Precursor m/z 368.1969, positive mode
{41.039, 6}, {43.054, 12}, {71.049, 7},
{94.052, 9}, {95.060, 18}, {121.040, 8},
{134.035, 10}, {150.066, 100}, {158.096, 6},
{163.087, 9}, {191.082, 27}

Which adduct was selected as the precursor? [M+H]+. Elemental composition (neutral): C21H25N3O3. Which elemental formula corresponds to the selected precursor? C21H26N3O3+. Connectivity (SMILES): CC(C)C(=O)Nc1cc(C(=O)N2CCC(O)(c3ccccc3)CC2)ccn1. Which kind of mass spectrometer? Orbitrap ID-X. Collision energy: 60% (normalized).
